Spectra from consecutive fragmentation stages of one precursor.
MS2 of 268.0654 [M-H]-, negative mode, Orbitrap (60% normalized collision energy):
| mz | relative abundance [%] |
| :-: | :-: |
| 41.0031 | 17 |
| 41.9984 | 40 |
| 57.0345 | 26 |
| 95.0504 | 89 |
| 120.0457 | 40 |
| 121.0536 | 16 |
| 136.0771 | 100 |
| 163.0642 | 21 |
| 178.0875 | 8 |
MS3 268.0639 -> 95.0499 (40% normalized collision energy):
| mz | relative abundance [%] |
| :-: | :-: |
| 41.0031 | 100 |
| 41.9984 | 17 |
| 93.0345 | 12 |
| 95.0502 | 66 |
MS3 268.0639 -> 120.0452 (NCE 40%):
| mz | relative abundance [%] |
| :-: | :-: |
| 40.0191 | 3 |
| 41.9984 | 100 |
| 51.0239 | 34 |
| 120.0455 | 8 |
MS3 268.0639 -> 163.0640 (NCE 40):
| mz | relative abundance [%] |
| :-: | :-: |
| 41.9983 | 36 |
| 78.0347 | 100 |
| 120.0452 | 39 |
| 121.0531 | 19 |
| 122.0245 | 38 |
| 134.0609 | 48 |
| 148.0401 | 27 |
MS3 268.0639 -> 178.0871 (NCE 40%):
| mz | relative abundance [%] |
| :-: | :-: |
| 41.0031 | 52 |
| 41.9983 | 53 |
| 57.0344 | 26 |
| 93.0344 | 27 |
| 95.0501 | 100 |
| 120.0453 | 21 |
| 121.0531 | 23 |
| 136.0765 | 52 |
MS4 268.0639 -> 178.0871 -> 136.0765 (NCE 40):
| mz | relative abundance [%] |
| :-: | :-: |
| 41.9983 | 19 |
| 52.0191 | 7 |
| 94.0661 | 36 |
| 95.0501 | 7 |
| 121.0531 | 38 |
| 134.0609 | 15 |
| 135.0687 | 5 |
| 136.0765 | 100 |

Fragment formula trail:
C12H14NO4S- -(C6H7NO3S)-> C6H7O-
C12H14NO4S- -(C5H8O3S)-> C7H6NO-
C12H14NO4S- -(C3H5O2S)-> C9H9NO2-
C12H14NO4S- -(C2H2O2S)-> C10H12NO2- -(C2H2O)-> C8H10NO-
FORMULA	C12H15NO4S
SMILES	Cc1cc(C(=O)NC2(C(=O)O)CCSC2)c(C)o1
